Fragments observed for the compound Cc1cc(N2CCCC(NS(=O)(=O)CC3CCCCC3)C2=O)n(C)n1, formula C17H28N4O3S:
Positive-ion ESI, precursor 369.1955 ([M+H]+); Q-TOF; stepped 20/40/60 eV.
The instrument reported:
[110.072, 4] "C5H8N3+";
[111.080, 4];
[112.087, 3] "C5H10N3+";
[113.072, 9] "C5H9N2O+";
[122.072, 4] "C6H8N3+";
[123.092, 5] "C7H11N2+";
[124.088, 33] "C6H10N3+";
[136.088, 5] "C7H10N3+";
[137.096, 7];
[138.067, 5] "C6H8N3O+";
[164.119, 22] "C9H14N3+";
[179.130, 5] "C9H15N4+";
[207.124, 7] "C10H15N4O+";
[208.132, 7];
[209.139, 3] "C10H17N4O+";
[369.196, 100] "C17H29N4O3S+"
